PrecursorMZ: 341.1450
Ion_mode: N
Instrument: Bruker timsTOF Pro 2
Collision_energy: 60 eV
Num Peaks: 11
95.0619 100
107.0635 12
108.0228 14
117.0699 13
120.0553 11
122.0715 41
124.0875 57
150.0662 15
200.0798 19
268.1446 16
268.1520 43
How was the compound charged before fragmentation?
[M-H]-
Give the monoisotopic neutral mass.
342.1514
Calculated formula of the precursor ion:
C18H21N4OS-
Annotated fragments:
117.0699 C9H9-, 95.0619 C5H7N2-
Deduce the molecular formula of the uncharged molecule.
C18H22N4OS
Unsaturation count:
10
Structure, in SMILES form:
Cc1nsc(NC2CCCN(C(=O)C3(c4ccccc4)CC3)C2)n1
